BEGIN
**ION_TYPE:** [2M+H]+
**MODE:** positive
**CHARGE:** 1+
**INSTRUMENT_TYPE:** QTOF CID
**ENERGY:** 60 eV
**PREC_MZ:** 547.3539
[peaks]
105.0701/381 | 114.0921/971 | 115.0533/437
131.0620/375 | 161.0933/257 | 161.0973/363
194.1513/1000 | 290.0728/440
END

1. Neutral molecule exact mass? 273.1729
2. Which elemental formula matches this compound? C17H23NO2
3. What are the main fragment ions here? 161.0973 C11H13O+; 115.0533 C9H7+; 114.0921 C6H12NO+; 105.0701 C8H9+
4. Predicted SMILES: CC1(C)CC1C(=O)NC1(c2ccccc2)CCOCC1
